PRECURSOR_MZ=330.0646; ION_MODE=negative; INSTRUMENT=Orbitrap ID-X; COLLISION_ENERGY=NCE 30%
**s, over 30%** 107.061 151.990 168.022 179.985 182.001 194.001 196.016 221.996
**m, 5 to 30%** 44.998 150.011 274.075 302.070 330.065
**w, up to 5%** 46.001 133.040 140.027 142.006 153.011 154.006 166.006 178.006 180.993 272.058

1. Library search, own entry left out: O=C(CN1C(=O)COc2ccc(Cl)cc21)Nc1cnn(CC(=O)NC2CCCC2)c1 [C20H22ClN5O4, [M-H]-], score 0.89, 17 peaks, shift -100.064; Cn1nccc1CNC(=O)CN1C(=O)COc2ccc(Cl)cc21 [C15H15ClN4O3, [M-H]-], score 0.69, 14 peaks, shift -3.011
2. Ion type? [M-H]-
3. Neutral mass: 331.0724
4. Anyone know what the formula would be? C16H14ClN3O3
5. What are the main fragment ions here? 182.001 C8H5ClNO2-; 179.985 C8H3ClNO2-; 168.022 C8H7ClNO-; 151.990 C7H3ClNO-; 107.061 C6H7N2-
6. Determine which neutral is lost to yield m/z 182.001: C8H8N2O
7. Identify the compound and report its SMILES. Cc1ccncc1NC(=O)CN1C(=O)COc2ccc(Cl)cc21
